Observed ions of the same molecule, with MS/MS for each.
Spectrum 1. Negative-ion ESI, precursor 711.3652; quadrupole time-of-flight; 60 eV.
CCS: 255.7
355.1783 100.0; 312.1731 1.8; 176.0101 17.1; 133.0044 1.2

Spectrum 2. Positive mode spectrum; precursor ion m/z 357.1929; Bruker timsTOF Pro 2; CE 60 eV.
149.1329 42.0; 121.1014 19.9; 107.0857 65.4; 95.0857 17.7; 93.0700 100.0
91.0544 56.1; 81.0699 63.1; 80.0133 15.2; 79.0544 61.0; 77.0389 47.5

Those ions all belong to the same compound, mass 356.1862 from 711.3652 as [2M-H]-, 356.1856 from 357.1929 as [M+H]+.
Formula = C19H24N4O3
Fragments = from the [2M-H]- precursor, 355.1783 C19H23N4O3-, 176.0101 C7H2N3O3-
Smiles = CN(CC12CC3CC(CC(C3)C1)C2)C(=O)Cn1c(=O)[nH]cc(C#N)c1=O
